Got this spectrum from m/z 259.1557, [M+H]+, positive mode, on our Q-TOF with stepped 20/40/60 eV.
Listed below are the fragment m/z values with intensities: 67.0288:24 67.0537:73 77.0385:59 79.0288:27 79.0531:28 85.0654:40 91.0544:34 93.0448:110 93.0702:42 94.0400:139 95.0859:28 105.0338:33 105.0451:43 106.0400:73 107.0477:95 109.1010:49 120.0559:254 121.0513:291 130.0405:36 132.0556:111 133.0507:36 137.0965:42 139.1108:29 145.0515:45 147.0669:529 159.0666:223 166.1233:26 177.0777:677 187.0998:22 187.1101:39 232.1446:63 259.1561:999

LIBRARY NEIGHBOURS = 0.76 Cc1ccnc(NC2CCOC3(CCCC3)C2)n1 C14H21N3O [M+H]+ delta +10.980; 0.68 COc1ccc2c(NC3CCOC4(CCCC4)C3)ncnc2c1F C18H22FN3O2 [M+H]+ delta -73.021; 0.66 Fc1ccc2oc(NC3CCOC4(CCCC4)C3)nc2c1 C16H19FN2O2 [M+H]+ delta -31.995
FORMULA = C14H18N4O
SMILES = c1nc(NC2CCOC3(CCCC3)C2)cnc1C#N
